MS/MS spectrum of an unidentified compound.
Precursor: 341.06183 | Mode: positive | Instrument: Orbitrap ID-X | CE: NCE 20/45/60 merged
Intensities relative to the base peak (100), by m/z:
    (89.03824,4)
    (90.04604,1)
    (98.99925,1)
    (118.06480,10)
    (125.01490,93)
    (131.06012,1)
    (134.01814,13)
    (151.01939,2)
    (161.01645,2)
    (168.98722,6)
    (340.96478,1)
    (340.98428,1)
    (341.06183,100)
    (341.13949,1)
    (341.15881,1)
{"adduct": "[M+H]+", "formula": "C17H13ClN4S", "name": "6-(3-chlorobenzyl)-3-(4-methylphenyl)[1,2,4]triazolo[3,4-b][1,3,4]thiadiazole", "smiles": "Cc1ccc(-c2nnc3sc(Cc4cccc(Cl)c4)nn23)cc1"}
